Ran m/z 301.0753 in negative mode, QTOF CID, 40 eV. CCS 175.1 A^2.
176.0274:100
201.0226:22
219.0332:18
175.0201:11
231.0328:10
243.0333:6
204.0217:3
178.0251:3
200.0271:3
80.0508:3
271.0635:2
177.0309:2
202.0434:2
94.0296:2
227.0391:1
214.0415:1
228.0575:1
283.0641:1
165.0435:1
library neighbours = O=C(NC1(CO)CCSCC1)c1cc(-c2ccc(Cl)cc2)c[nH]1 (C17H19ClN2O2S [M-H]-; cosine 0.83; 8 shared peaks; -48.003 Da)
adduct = [M-H]-
candidate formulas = C8H17Cl2FN6O (+0.3 ppm), C16H15ClN2O2 (+1.2 ppm), C10H19FO7S (-3.2 ppm); 55 CHNOPSFCl formulas within 10 ppm
formula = C16H15ClN2O2
fragments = 243.0333 C13H8ClN2O-, 231.0328 C12H8ClN2O-, 219.0332 C11H8ClN2O-, 201.0226 C11H6ClN2-, 176.0274 C10H7ClN-
groups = amide; benzene ring; aryl chloride
smiles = O=C(c1cc(-c2ccc(Cl)cc2)c[nH]1)N1CCC12COC2
